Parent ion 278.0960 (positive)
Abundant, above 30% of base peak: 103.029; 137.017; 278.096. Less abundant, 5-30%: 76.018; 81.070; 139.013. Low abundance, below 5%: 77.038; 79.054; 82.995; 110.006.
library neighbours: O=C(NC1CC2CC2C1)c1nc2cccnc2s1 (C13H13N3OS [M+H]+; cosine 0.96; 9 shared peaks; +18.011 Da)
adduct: [M+H]+
neutral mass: 277.0885
candidate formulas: C13H15N3O2S (+0.8 ppm), C13H12F5N (-1.0 ppm), C6H18ClFN5O2P (+6.0 ppm); 31 CHNOPSFCl formulas within 10 ppm
formula: C13H15N3O2S
fragments: 137.017 C6H5N2S+, 81.070 C6H9+, 79.054 C6H7+
groups: amide, alcohol, pyridine, thiazole
smiles: O=C(NC1CCC(O)CC1)c1nc2cccnc2s1
instrument: Bruker timsTOF Pro 2
collision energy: 20/40/60 eV combined
ccs: 172.4
